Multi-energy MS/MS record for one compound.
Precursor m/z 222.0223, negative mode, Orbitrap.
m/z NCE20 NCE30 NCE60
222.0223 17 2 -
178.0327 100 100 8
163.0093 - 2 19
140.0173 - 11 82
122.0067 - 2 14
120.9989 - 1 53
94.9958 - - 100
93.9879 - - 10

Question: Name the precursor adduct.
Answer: [M-H]-
Question: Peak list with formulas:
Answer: 178.0327 C9H8NOS-; 163.0093 C8H5NOS-; 140.0173 C6H6NOS-; 122.0067 C6H4NS-; 120.9989 C6H3NS-
Question: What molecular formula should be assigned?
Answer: C10H9NO3S
Question: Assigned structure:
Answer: O=C(O)c1ccc2c(c1)NC(=O)C(C)S2
Question: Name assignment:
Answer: 2-methyl-3-oxo-3,4-dihydro-2H-1,4-benzothiazine-6-carboxylic acid
